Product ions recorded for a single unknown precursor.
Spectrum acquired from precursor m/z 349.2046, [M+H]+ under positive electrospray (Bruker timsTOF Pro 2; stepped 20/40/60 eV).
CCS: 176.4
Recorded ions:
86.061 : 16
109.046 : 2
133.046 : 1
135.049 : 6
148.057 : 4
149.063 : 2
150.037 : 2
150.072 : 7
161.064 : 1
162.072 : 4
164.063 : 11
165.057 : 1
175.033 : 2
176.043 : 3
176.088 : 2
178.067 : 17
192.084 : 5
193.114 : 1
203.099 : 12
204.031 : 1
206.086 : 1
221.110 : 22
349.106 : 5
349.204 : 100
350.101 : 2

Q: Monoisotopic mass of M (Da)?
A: 348.1962
Q: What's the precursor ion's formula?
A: C18H26FN4O2+
Q: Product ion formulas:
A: 221.110 C12H14FN2O+, 203.099 C12H12FN2+, 178.067 C10H9FNO+, 150.072 C9H9FN+, 86.061 C4H8NO+
Q: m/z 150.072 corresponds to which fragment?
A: C9H9FN+
Q: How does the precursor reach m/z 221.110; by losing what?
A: C6H12N2O
Q: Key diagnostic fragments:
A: 109.046 = fluorobenzyl
Q: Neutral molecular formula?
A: C18H25FN4O2
Q: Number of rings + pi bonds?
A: 8
Q: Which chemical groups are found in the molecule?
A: amide, tertiary amine, aniline nitrogen, benzene ring, piperidine, piperazine, aryl fluoride
Q: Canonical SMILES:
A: CN1CCN(c2ccc(F)cc2C(=O)N2CCCC(C(N)=O)C2)CC1
Q: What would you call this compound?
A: 1-[5-fluoro-2-(4-methylpiperazin-1-yl)benzoyl]piperidine-3-carboxamide
